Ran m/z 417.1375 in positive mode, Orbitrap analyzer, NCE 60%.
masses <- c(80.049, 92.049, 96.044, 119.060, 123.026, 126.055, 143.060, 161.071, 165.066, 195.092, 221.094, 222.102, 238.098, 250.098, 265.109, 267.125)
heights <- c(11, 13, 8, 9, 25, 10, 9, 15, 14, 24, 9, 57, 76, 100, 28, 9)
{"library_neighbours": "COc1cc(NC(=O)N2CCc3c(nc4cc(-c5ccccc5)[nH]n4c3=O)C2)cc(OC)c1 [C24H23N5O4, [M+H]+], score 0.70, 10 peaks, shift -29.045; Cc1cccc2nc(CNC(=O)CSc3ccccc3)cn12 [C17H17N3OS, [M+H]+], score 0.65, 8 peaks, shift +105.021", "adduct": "[M+H]+", "neutral_mass": "416.1307", "candidate_formulas": "C19H25FO7S (-0.7 ppm), C23H20N4O2S (-1.1 ppm), C17H25ClF4N2OS (-2.4 ppm), C14H25F5O6S (+2.5 ppm), C18H23F3N4S2 (-3.4 ppm); 100 CHNOPSFCl formulas within 5 ppm", "formula": "C23H20N4O2S", "smiles": "O=C(CSc1ccccc1)N1CCc2nc3cc(-c4ccccc4)[nH]n3c(=O)c2C1", "name": "2-phenyl-7-[2-(phenylsulfanyl)acetyl]-5,6,7,8-tetrahydropyrazolo[1,5-a]pyrido[4,3-d]pyrimidin-9(1H)-one"}
